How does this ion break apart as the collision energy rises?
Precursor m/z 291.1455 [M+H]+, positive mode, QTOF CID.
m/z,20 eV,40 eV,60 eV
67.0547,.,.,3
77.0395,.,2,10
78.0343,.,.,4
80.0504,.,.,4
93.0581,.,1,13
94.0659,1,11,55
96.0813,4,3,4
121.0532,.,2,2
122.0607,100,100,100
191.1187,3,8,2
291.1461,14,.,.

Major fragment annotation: 122.0607 C7H8NO+, 94.0659 C6H8N+, 93.0581 C6H7N+, 77.0395 C6H5+. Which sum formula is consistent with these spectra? C14H18N4O3. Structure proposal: Cc1cc(C)c(C(=O)NC2COCC2Oc2cn[nH]c2)[nH]1.
